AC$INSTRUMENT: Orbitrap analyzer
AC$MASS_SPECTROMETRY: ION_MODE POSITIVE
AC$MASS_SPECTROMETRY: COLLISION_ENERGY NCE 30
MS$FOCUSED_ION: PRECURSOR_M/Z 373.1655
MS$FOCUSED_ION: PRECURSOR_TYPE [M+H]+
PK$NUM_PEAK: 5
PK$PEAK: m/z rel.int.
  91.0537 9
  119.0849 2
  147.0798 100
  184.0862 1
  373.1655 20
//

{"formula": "C22H20N4O2", "smiles": "COc1ccc(C2(c3nc(-c4cccc(-c5ccnn5C)c4)no3)CC2)cc1"}
